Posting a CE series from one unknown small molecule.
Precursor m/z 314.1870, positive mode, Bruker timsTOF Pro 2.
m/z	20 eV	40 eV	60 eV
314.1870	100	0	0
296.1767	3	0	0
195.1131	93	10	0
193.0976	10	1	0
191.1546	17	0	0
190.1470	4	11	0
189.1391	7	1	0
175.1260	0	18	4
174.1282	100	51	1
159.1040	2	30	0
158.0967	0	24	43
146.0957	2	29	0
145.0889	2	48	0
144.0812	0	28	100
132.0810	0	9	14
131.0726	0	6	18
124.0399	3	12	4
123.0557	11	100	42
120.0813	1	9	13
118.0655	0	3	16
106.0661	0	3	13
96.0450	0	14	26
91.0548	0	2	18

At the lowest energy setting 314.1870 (C18H24N3O2+) is the base peak; at the highest, 144.0812 (C10H10N+) is.
- Which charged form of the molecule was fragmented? [M+H]+
- Assign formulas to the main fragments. 195.1131 C10H15N2O2+, 193.0976 C10H13N2O2+, 191.1546 C12H19N2+, 190.1470 C12H18N2+, 174.1282 C12H16N+, 159.1040 C11H13N+, 158.0967 C11H12N+, 146.0957 C10H12N+
- What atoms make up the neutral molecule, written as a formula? C18H23N3O2
- Candidate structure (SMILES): C(C(=O)N1Cc2ccccc2N(C)CC1CC)c1cc(C)on1
